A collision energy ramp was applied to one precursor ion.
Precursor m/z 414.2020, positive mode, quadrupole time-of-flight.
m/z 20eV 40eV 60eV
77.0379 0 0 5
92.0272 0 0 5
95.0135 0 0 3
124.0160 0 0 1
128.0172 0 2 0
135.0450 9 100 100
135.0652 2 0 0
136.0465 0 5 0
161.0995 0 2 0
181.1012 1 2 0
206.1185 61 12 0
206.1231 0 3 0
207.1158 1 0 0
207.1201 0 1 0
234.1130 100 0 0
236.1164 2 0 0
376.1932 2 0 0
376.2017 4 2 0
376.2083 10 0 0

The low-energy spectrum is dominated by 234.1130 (C13H16NO3+), the high-energy spectrum by 135.0450 (C8H7O2+).
Fragmented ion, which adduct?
[M+H]+
Elemental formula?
C22H27N3O5
Compound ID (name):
N-{1-[4-(furan-2-carbonyl)piperazin-1-yl]-3-methyl-1-oxobutan-2-yl}-2-methoxybenzamide
Inferred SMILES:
COc1ccccc1C(=O)NC(C(=O)N1CCN(C(=O)c2ccco2)CC1)C(C)C
